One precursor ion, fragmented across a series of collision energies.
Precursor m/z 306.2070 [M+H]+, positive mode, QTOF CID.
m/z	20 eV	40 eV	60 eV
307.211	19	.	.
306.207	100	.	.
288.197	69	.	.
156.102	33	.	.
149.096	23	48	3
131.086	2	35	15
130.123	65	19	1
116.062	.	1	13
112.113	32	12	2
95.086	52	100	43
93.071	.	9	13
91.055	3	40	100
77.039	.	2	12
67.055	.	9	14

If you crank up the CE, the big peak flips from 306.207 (C18H28NO3+) to 91.055 (C7H7+).
FRAGMENTS: 288.197 C18H26NO2+; 156.102 C8H14NO2+; 149.096 C10H13O+; 131.086 C10H11+; 130.123 C7H16NO+; 116.062 C9H8+; 112.113 C7H14N+; 95.086 C7H11+
FORMULA: C18H27NO3
NAME: N-[(5,5-dimethyloxolan-2-yl)methyl]-2-hydroxy-2-methyl-3-phenylbutanamide
SMILES: CC(c1ccccc1)C(C)(O)C(=O)NCC1CCC(C)(C)O1
